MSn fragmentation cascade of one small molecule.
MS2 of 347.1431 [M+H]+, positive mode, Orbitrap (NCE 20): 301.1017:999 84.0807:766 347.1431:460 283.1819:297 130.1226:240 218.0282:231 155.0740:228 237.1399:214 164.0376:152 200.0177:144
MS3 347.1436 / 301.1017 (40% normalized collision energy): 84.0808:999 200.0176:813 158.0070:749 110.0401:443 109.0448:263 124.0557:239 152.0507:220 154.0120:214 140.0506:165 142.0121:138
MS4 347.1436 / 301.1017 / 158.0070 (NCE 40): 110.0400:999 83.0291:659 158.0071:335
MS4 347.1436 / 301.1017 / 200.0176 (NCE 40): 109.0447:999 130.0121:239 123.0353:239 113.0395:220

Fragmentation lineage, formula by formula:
C15H24FN2O4S+, minus C2H6O gives C13H18FN2O3S+, minus C7H13NO2 gives C6H5FNOS+
C15H24FN2O4S+, minus C2H6O gives C13H18FN2O3S+, minus C5H11NO gives C8H7FNO2S+
{"formula": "C15H23FN2O4S", "smiles": "CCOC1CCCN(S(=O)(=O)c2cc(F)ccc2NCCO)C1"}
